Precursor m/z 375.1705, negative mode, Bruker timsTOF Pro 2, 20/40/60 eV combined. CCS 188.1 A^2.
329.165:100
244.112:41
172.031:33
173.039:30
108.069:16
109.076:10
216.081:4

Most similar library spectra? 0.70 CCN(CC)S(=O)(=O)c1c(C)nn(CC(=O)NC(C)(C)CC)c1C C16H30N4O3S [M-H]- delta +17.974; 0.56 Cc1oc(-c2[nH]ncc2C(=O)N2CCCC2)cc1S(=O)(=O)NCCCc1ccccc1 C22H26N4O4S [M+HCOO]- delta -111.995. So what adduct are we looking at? [M+HCOO]-. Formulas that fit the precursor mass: C14H26N4O3S (-0.8 ppm), C11H24F2N4O5 (+2.5 ppm), C19H23FN2O2 (-6.2 ppm), C13H29Cl2FN4 (-9.2 ppm); 37 CHNOPSFCl formulas within 10 ppm. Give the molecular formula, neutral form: C14H26N4O3S. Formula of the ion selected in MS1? C15H27N4O5S-. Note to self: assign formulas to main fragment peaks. 329.165 C14H25N4O3S-; 244.112 C10H18N3O2S-; 216.081 C8H14N3O2S-; 173.039 C6H9N2O2S-; 109.076 C6H9N2-. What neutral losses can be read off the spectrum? CH2O2 (formic acid from the adduct) to 329.165. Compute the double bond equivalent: 4. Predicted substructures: amide, sulfonamide, pyrazole. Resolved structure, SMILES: CCCNC(=O)Cn1nc(C)c(S(=O)(=O)N(CC)CC)c1C.
